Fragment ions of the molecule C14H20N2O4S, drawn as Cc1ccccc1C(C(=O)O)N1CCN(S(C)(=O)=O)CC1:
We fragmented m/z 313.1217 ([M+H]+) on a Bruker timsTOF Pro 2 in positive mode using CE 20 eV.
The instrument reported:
149.060	999
165.070	775
313.122	614
267.117	123
131.050	87
121.065	81
103.055	34
93.070	29
163.054	26
